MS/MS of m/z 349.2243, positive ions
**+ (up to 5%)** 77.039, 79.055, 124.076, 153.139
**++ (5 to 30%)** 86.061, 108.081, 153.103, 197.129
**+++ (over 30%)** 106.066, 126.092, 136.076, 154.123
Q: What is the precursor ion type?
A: [M+H]+
Q: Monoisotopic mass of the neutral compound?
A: 348.2161
Q: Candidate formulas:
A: C18H28N4O3 (+2.5 ppm), C16H25FN8 (-4.6 ppm), C17H32O7 (+6.4 ppm), C15H29F5N2O (-8.6 ppm); 21 CHNOPSFCl formulas within 10 ppm
Q: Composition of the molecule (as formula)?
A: C18H28N4O3
Q: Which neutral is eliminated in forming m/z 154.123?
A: C9H13N3O2
Q: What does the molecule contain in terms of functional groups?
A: lactam; methoxy; urea; pyridine
Q: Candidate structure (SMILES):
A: CCC(CCNC(=O)NCc1ccc(C)nc1OC)N1CCCC1=O
Q: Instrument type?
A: Bruker timsTOF Pro 2
Q: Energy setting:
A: 40 eV
Q: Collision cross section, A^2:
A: 184.0
